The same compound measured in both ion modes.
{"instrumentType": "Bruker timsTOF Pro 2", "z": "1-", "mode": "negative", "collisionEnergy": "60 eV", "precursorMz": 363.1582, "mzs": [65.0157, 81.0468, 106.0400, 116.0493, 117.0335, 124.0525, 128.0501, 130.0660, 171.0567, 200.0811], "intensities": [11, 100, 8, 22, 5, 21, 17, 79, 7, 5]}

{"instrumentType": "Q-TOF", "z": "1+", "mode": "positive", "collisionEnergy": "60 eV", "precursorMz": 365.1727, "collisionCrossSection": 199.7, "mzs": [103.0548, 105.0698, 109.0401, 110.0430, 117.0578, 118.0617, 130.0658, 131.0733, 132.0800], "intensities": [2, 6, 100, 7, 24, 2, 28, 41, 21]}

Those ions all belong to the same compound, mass 364.1655 from 363.1582 as [M-H]-; 364.1654 from 365.1727 as [M+H]+.
Anyone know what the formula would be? C19H20N6O2
Label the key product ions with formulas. from the [M+H]+ precursor, 132.0800 C9H10N+, 131.0733 C9H9N+, 130.0658 C9H8N+, 117.0578 C8H7N+, 109.0401 C5H5N2O+
What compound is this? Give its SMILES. Cc1cc(C(=O)NCc2ccc3c(c2)CN(C(=O)c2cc(C)n[nH]2)C3)[nH]n1
